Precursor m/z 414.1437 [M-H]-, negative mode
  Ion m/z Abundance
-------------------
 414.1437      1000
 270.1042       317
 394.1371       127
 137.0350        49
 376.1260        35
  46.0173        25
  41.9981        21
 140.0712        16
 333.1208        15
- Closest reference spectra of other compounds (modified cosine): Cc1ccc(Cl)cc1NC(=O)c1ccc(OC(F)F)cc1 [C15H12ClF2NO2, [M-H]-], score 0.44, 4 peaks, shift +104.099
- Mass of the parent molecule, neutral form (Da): 415.1508
- Elemental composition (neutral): C22H20F3N3O2
- Give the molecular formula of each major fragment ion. 394.1371 C22H18F2N3O2-, 376.1260 C22H16F2N3O-, 270.1042 C15H13FN3O-, 137.0350 C6H5N2O2-
- NEUTRAL_LOSSES: FH (hydrogen fluoride) to 394.1371
- Putative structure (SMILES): O=C(Cc1c[nH]c2ccc(F)cc12)NC1CCCN(Cc2ccc(F)cc2F)C1=O
- MS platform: Orbitrap ID-X
- Energy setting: 20% (normalized)
